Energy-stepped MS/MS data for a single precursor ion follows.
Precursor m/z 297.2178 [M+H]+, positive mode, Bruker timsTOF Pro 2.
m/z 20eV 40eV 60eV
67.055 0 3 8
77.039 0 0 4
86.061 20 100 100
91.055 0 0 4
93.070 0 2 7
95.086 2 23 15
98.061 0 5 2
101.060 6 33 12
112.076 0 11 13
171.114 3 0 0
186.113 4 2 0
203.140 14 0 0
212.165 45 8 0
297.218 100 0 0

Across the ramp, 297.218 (C16H29N2O3+) is the base peak at the low end and 86.061 (C4H8NO+) at the high end.
1. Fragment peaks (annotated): 212.165 C12H22NO2+; 203.140 C9H19N2O3+; 112.076 C6H10NO+; 101.060 C5H9O2+; 95.086 C7H11+; 86.061 C4H8NO+
2. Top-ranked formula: C16H28N2O3
3. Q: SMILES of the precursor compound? C(CCN1CCN(C(C)=O)C2(CCCCC2)C1)C(=O)OC
